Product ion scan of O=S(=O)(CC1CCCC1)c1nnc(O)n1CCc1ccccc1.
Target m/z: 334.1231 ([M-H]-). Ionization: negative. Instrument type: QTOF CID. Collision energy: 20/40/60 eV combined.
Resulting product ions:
- > 30 %: 147.048 [C6H11O2S-] / 230.061 [C8H12N3O3S-] / 334.123 [C16H20N3O3S-]
- 5–30 %: 63.963 [O2S-]
- ≤ 5 %: 203.069
